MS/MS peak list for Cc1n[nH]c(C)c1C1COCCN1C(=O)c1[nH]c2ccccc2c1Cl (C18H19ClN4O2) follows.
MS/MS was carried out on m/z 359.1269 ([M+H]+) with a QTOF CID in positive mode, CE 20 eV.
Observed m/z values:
(97.0767 2.4); (139.0872 3.2); (178.0062 54.0); (182.1297 9.2); (208.1088 2.2); (221.0486 71.0); (263.0589 50.9); (359.1277 100.0)
CCS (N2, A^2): 186.6
